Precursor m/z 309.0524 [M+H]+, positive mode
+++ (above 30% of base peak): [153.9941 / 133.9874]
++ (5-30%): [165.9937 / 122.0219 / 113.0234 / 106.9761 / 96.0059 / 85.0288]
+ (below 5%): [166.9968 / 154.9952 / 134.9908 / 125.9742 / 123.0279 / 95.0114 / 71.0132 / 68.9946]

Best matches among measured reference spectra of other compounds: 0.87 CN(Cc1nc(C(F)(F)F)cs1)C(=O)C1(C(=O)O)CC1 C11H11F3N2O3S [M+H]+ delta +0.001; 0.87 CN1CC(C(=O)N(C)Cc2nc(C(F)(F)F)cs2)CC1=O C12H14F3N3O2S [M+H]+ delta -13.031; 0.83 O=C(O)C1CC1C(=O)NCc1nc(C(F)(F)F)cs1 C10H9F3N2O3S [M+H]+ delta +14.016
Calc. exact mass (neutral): 308.0442
Anyone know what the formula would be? C11H11F3N2O3S
Major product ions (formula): 133.9874 C4H2F2NS+, 113.0234 C5H5O3+, 85.0288 C4H5O2+
Identify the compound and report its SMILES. C(c1nc(C(F)(F)F)cs1)N(C)C(=O)C1CC1C(=O)O
Identify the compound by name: 2-[methyl({[4-(trifluoromethyl)-1,3-thiazol-2-yl]methyl})carbamoyl]cyclopropane-1-carboxylic acid
Instrument: Bruker timsTOF Pro 2
CE: 60 eV
